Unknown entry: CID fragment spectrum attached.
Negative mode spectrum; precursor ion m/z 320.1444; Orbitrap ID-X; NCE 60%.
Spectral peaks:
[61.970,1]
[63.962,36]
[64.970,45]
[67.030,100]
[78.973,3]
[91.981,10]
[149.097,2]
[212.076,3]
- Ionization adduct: [M-H]-
- Molecular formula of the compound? C16H23N3O2S
- Functional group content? sulfonamide; benzene ring; imidazole
- What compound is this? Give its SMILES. Cc1cc(C)c(C)c(S(=O)(=O)NCCCn2ccnc2)c1C
